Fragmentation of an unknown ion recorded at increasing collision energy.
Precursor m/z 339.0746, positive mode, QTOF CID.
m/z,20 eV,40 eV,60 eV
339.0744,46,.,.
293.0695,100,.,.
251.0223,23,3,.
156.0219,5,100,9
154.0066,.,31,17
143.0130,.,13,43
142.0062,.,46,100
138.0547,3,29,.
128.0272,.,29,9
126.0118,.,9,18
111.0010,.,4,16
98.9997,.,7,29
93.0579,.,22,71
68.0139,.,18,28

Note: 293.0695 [C14H14ClN2O3+] is the top peak at low CE, replaced by 142.0062 [C6H5ClNO+] once the energy is high.
{"adduct": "[M+H]+", "formula": "C15H15ClN2O5", "smiles": "CC(C)c1cc(C(=O)Nc2ccc(OCC(=O)O)c(Cl)c2)on1"}
